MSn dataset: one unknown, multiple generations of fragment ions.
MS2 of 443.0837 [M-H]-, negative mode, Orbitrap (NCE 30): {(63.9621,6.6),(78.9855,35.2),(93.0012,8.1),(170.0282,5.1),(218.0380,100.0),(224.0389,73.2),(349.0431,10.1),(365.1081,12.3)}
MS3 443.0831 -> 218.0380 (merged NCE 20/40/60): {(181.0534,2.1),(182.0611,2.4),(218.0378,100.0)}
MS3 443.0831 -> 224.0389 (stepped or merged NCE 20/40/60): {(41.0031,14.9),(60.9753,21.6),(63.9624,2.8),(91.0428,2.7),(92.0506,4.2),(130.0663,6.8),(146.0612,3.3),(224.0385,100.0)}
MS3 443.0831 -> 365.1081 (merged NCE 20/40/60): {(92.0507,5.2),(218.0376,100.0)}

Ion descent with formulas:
C22H20ClN2O4S- -(C10H11NO3S)-> C12H9ClNO-
C22H20ClN2O4S- -(C12H10ClNO)-> C10H10NO3S-
C22H20ClN2O4S- -(CH2O2S)-> C21H18ClN2O2-
Formula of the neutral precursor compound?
C22H21ClN2O4S
Which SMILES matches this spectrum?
CC(C(=O)Nc1cc(Cl)ccc1Oc1ccccc1)N(c1ccccc1)S(C)(=O)=O
